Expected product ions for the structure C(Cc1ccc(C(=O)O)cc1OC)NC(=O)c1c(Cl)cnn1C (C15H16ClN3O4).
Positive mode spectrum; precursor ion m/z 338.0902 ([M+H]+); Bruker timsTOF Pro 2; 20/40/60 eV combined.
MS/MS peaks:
75.995/0.04, 77.039/0.12 (C6H5+), 79.055/0.12 (C6H7+), 80.037/0.03 (C4H4N2+), 91.054/0.06 (C7H7+), 103.055/0.17 (C8H7+), 105.070/0.23 (C8H9+), 117.022/0.10 (C4H6ClN2+), 118.042/0.06, 120.057/0.03, 131.050/0.06 (C9H7O+), 133.065/0.11 (C9H9O+), 135.081/0.07 (C9H11O+), 143.001/0.90 (C5H4ClN2O+), 149.060/0.14 (C9H9O2+), 161.060/0.64 (C10H9O2+), 164.048/0.05, 179.071/1.00 (C10H11O3+), 320.080/0.61 (C15H15ClN3O3+), 338.091/0.23 (C15H17ClN3O4+)
Collision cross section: 169.6
